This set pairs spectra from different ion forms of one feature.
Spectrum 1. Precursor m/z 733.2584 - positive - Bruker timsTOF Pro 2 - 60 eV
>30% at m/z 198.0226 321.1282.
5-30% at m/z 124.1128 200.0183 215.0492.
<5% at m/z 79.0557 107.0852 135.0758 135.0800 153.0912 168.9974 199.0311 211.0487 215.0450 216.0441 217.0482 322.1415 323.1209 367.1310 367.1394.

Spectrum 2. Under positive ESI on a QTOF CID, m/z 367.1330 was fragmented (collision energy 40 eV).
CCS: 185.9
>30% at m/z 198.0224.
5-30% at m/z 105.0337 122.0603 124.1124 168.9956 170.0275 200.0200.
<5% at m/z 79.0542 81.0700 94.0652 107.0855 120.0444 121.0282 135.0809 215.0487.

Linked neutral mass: 366.1256 from 733.2584 as [2M+H]+; 366.1257 from 367.1330 as [M+H]+
{"formula": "C17H22N2O5S", "fragments": "from the [2M+H]+ precursor, 198.0226 C8H8NO3S+, 135.0800 C9H11O+, 124.1128 C8H14N+", "smiles": "CNS(=O)(=O)c1cccc(C(=O)N2C(C(=O)O)CC3CCCCC32)c1"}
